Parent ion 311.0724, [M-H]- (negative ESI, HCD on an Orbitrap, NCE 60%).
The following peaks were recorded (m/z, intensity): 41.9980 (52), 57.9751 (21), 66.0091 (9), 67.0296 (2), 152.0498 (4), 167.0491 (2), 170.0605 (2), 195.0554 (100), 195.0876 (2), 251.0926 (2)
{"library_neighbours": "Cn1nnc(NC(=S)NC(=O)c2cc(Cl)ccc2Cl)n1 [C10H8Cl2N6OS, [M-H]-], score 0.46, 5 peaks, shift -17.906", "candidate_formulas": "C14H12N6OS (+1.1 ppm), C11H19ClFN2O3P (-2.9 ppm), C12H14FN4O3P (+3.0 ppm), C12H22FO2PS2 (+4.5 ppm); 34 CHNOPSFCl formulas within 5 ppm", "formula": "C14H12N6OS", "precursor_ion": "C14H11N6OS-", "fragments": "66.0091 C2N3-, 57.9751 CNS-, 41.9980 CNO-", "smiles": "Cn1nnc(NC(=S)NC(=O)c2ccc3ccccc3c2)n1"}
